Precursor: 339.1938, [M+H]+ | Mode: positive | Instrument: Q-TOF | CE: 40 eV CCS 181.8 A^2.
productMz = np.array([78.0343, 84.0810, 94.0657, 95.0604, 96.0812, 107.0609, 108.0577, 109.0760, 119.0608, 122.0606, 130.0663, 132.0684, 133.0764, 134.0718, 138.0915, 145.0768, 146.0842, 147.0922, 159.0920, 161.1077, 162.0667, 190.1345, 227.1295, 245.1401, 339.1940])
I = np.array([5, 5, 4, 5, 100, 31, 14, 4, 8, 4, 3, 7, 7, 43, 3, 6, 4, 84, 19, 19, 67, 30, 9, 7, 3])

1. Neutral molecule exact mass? 338.1855
2. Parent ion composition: C18H23N6O+
3. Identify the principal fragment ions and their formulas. 190.1345 C11H16N3+, 162.0667 C8H8N3O+, 161.1077 C10H13N2+, 159.0920 C10H11N2+, 147.0922 C9H11N2+, 134.0718 C7H8N3+, 107.0609 C6H7N2+, 96.0812 C6H10N+
4. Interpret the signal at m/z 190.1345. C11H16N3+
5. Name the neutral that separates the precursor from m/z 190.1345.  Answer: C7H7N3O
6. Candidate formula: C18H22N6O
7. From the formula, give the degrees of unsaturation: 11
8. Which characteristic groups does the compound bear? tertiary amine; aniline nitrogen; pyridine; pyrrolidine; pyrazole
9. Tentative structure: Cn1cc(-c2cc(CN3CCC(CNc4ccccn4)C3)on2)cn1
10. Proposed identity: N-[(1-{[3-(1-methyl-1H-pyrazol-4-yl)-1,2-oxazol-5-yl]methyl}pyrrolidin-3-yl)methyl]pyridin-2-amine
